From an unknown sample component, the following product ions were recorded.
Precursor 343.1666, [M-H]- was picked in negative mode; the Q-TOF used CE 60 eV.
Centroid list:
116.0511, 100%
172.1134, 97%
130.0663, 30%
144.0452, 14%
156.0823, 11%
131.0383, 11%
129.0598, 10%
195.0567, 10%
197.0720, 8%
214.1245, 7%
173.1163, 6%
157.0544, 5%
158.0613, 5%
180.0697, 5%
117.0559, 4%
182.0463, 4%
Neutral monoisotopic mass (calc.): 344.1736
Ion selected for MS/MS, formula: C19H23N2O4-
Dominant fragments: 172.1134 C12H14N-; 130.0663 C9H8N-; 116.0511 C8H6N-
Give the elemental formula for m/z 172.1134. C12H14N-
Which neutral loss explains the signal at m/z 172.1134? C7H9NO4
So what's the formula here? C19H24N2O4
Sum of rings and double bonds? 9
Can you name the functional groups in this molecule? carboxylic acid; amide; benzene ring; indole; morpholine
Output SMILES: CC(C)Cn1cc(C(=O)N2CCOC(CC(=O)O)C2)c2ccccc21
